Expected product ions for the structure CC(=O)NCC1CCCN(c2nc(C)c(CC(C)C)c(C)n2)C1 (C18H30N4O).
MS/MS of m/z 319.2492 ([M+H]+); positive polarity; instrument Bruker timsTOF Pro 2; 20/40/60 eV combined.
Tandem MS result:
- 98.0969/5%
- 122.0842/2%
- 136.0904/3%
- 137.0951/4%
- 149.0949/7%
- 150.1023/3%
- 162.1027/4%
- 163.1109/10%
- 180.1499/4%
- 189.1260/2%
- 192.1496/12%
- 204.1495/5%
- 206.1654/34%
- 218.1644/3%
- 232.1810/4%
- 246.1965/4%
- 258.1962/3%
- 260.2123/14%
- 277.2386/3%
- 319.2497/100%
Collision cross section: 180.5
